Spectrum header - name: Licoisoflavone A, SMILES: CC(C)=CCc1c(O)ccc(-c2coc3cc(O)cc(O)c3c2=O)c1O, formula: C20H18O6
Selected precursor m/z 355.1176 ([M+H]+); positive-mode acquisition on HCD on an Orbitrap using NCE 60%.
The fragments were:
91.054 11 C7H7+
147.044 44
153.018 52 C7H5O4+
189.055 21
191.034 29
215.070 18
217.050 100
243.065 63 C14H11O4+
245.044 29
253.050 15 C15H9O4+
271.060 24 C15H11O5+
299.055 77 C16H11O6+
